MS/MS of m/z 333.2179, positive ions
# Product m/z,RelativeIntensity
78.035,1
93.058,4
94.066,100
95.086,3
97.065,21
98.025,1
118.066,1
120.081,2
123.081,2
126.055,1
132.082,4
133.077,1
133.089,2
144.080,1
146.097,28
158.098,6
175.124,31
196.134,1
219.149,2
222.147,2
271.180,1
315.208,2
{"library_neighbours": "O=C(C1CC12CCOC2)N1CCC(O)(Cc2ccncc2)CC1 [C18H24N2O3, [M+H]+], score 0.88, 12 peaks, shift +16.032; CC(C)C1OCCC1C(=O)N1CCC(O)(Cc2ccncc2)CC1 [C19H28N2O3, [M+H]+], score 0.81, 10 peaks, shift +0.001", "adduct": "[M+H]+", "neutral_mass": "332.2100", "formula": "C19H28N2O3", "fragments": "175.124 C11H15N2+; 146.097 C10H12N+; 94.066 C6H8N+", "groups": "amide; alcohol; pyridine; piperidine", "smiles": "CC1OC(C)C(C(=O)N2CCC(O)(Cc3ccncc3)CC2)C1C", "instrument": "Bruker timsTOF Pro 2", "collision_energy": "40 eV", "ccs": "191.6"}
